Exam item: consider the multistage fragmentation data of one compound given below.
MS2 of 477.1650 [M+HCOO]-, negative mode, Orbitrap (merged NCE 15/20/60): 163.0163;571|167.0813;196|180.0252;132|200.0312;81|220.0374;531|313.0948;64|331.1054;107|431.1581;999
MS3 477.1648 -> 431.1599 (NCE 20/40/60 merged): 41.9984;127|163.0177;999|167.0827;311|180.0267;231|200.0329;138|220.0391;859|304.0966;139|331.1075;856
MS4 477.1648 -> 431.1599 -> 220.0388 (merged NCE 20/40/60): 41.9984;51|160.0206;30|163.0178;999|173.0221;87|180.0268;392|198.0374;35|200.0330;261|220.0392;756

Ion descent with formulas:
C21H25F4N2O6- -(CH2O2)-> C20H23F4N2O4- -(C11H17NO3)-> C9H6F4NO-
Deduce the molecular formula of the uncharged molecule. C20H24F4N2O4
Give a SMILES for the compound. CC(C)(C)OC(=O)N1CCC(C(=O)NCC(=O)c2ccc(F)c(C(F)(F)F)c2)CC1
